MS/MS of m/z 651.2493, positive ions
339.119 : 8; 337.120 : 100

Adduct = [2M+Na]+
Formula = C14H22N2O4S
Instrument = Bruker timsTOF Pro 2
Collision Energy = 20 eV
Ccs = 244.6
